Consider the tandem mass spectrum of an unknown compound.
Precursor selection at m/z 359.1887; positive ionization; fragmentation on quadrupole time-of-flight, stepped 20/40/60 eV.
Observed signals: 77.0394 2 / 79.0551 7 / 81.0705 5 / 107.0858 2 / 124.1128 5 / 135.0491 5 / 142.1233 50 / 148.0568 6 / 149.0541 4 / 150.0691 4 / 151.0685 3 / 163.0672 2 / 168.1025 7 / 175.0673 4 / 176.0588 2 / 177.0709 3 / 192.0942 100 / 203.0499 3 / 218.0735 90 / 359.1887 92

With [M+H]+ as the ion type, we get M = 359.1887 - 1.0073 = 358.1814.
Within 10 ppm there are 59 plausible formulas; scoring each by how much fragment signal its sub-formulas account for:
C21H27ClN2O +0.6 ppm, 87%
C20H27N2O2P +1.1 ppm, 94%
C19H23FN4O2 +2.6 ppm, 98%
C9H21F3N10O2 +3.7 ppm, 95%
C22H22N4O +5.8 ppm, 90%
Best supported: C19H23FN4O2, mass error +2.6 ppm, RDBE 10.
Reading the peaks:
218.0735 C11H9FN3O+, loss of C8H15NO
192.0942 C10H11FN3+, loss of C9H13NO2
175.0673 C10H8FN2+, loss of C9H16N2O2
168.1025 C9H14NO2+, loss of C10H10FN3
142.1233 C8H16NO+, loss of C11H8FN3O
124.1128 C8H14N+, loss of C11H10FN3O2
81.0705 C6H9+, loss of C13H15FN4O2
Putative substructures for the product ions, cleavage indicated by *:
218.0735 *C(=O)Nc1cc(-c2ccc(F)cc2)n(C)n1
192.0942 *Nc1cc(-c2ccc(F)cc2)n(C)n1
175.0673 *c1cc(-c2ccc(F)cc2)n(C)n1
168.1025 *C(=O)N1CC2(CCC2)CC1CO
The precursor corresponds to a C19H23FN4O2 species with structure Cn1nc(NC(=O)N2CC3(CCC3)CC2CO)cc1-c1ccc(F)cc1.
